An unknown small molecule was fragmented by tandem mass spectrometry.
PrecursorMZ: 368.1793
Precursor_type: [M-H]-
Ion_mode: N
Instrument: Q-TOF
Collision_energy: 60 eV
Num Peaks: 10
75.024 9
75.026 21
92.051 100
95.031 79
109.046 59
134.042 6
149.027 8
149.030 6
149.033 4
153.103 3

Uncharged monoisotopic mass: 369.1853
Give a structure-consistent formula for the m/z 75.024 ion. C6H3-
Which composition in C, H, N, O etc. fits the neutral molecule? C21H24FN3O2
Name: N4-[(3-fluorophenyl)methyl]-N4-methyl-N1-phenylpiperidine-1,4-dicarboxamide
Propose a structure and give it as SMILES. c1ccc(NC(=O)N2CCC(C(=O)N(C)Cc3cccc(F)c3)CC2)cc1
